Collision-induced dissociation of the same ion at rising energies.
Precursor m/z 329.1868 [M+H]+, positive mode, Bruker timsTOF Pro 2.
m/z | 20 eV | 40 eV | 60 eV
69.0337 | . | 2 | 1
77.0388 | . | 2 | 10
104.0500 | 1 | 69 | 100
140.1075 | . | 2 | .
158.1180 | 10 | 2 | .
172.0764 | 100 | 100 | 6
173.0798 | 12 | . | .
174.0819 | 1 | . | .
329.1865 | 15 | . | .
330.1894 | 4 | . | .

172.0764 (C11H10NO+) rules the low-energy spectrum, and 104.0500 (C7H6N+) rules the high-energy one.
1. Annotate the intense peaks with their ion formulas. 172.0764 C11H10NO+; 104.0500 C7H6N+; 77.0388 C6H5+
2. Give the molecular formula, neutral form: C19H24N2O3
3. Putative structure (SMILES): C1(C(=O)O)CC(C)N(Cc2nc(-c3ccccc3)oc2C)C(C)C1
